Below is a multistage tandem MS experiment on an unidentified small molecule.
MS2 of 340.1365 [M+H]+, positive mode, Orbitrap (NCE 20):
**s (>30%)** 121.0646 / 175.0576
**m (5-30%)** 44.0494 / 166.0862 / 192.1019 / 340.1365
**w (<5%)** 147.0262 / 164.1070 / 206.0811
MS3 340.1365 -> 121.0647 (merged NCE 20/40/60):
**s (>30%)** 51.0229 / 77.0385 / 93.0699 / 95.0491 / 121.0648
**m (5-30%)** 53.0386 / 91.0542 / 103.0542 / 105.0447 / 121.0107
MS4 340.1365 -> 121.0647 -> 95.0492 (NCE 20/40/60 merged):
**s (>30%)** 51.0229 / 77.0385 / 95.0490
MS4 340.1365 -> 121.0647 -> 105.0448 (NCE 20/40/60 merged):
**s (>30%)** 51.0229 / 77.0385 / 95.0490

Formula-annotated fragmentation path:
C20H22NO2S+ -(C12H13NOS)-> C8H9O+ -(C2H2)-> C6H7O+
Which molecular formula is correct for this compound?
C20H21NO2S
2D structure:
CC(Cc1csc2ccccc12)NC(=O)C(C)Oc1ccccc1
